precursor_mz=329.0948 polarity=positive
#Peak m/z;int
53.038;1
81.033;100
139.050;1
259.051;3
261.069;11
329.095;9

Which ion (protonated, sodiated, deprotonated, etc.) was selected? [M+H]+. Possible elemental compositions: C20H12F4 (0.0 ppm), C16H18ClFO4 (-0.7 ppm), C17H16N2O3S (-2.0 ppm), C15H10F2N6O (-2.7 ppm), C17H14ClFN4 (-4.8 ppm); 43 CHNOPSFCl formulas within 5 ppm. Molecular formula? C17H16N2O3S. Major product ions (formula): 261.069 C13H13N2O2S+, 81.033 C5H5O+. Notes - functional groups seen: amide; methoxy; benzene ring; furan; thiazole. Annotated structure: COc1cccc2sc(N(Cc3ccco3)C(=O)C3CC3)nc12. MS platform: Orbitrap ID-X. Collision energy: NCE 20%.
